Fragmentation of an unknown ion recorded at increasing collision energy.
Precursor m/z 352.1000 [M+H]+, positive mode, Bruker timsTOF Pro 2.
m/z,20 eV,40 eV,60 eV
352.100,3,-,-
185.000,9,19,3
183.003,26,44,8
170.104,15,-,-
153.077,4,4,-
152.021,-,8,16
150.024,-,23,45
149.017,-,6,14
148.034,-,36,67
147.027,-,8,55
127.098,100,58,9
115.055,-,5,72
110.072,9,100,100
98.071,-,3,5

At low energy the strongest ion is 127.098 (C5H11N4+), but at high energy 110.072 (C5H8N3+) outgrows it.
{"fragments": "183.003 C9H8ClS+; 170.104 C6H12N5O+; 150.024 C9H7Cl+; 148.034 C9H8S+; 147.027 C9H7S+; 127.098 C5H11N4+; 115.055 C9H7+; 110.072 C5H8N3+", "formula": "C15H18ClN5OS", "smiles": "C(=O)(NCc1n[nH]c(CC)n1)NC1CCSc2ccc(Cl)cc21", "name": "1-(6-chloro-3,4-dihydro-2H-1-benzothiopyran-4-yl)-3-[(5-ethyl-1H-1,2,4-triazol-3-yl)methyl]urea"}
